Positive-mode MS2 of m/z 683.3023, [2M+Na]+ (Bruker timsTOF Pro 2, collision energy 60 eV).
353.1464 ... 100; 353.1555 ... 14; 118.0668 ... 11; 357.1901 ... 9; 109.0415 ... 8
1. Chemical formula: C16H21F3N2O2
2. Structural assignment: CN(CC1(O)CCCCCC1)C(=O)c1ccncc1C(F)(F)F
